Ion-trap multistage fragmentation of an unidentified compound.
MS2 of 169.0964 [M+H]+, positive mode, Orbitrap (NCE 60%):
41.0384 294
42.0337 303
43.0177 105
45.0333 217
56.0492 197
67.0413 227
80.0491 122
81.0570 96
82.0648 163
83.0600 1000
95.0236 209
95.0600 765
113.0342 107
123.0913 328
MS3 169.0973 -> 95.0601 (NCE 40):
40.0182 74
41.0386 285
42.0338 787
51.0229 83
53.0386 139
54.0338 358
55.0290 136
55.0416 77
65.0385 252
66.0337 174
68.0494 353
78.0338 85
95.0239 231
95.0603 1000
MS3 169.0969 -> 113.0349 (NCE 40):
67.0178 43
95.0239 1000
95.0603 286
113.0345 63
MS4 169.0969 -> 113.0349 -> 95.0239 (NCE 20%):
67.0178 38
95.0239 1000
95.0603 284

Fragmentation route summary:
C8H13N2O2+ -(C3H6O2)-> C5H7N2+
C8H13N2O2+ -(C4H8)-> C4H5N2O2+ -(H2O)-> C4H3N2O+
Question: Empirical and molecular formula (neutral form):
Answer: C8H12N2O2
Question: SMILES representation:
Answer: CCC(C(=O)O)n1nccc1C
